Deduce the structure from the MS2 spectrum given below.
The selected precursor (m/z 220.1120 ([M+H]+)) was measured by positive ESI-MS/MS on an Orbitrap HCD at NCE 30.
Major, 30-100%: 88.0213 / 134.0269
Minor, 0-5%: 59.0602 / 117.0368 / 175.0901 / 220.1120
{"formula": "C8H17N3O2S", "smiles": "CC(N)=NCCSCCC(N)C(=O)O"}
